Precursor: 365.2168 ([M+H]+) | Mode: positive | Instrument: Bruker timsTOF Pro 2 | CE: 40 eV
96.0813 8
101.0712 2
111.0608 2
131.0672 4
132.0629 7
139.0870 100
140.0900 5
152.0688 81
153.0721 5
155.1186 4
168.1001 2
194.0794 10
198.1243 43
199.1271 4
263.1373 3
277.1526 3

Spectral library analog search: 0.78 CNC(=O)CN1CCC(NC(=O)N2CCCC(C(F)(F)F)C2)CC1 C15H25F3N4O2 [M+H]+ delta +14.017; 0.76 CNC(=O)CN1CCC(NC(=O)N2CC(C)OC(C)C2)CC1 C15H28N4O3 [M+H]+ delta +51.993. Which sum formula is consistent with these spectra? C16H27F3N4O2. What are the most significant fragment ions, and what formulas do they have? 198.1243 C9H16N3O2+; 152.0688 C6H9F3N+; 139.0870 C7H11N2O+. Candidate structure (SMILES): CNC(=O)CN1CCC(NC(=O)N2CCC(C(F)(F)F)C2(C)C)CC1. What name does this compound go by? 2,2-dimethyl-N-{1-[(methylcarbamoyl)methyl]piperidin-4-yl}-3-(trifluoromethyl)pyrrolidine-1-carboxamide.
